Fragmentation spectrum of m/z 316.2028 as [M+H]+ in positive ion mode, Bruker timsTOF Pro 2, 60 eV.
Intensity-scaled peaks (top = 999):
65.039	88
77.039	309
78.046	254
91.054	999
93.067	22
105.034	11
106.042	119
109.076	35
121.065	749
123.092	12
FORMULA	C18H25N3O2
GROUPS	methoxy; tertiary amine; benzene ring; morpholine; pyrazole
SMILES	COc1cccc(Cn2nc(C)c(C3COCCN3C)c2C)c1
